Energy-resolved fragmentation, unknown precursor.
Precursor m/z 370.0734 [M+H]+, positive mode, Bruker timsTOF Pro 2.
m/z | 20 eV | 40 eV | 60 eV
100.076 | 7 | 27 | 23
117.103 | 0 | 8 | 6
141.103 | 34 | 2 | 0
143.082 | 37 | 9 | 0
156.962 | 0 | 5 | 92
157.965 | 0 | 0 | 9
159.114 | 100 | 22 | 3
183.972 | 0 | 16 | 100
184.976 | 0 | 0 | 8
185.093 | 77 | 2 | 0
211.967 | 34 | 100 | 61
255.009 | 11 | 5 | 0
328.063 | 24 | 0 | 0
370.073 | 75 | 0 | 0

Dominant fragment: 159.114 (C7H15N2O2+) at low energy, 183.972 (C8H4Cl2N+) at high energy.
{"fragments": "328.063 C14H16Cl2N3O2+; 255.009 C11H9Cl2N2O+; 211.967 C9H4Cl2NO+; 185.093 C8H13N2O3+; 183.972 C8H4Cl2N+; 159.114 C7H15N2O2+; 143.082 C6H11N2O2+; 141.103 C7H13N2O+", "formula": "C16H17Cl2N3O3", "smiles": "CC(=O)NCC1CN(C(=O)c2[nH]c3ccc(Cl)cc3c2Cl)CCO1"}
